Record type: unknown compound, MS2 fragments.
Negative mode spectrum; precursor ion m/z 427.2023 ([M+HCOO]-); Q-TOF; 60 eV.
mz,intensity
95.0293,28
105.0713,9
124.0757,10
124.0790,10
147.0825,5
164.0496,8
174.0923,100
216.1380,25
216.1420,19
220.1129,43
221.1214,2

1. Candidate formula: C23H27FN2O2
2. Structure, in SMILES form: c1ccc(F)cc1C(C)NC(=O)C1CCCN(C(=O)c2cc(C)cc(C)c2)C1
3. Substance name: 1-(3,5-dimethylbenzoyl)-N-[1-(3-fluorophenyl)ethyl]piperidine-3-carboxamide
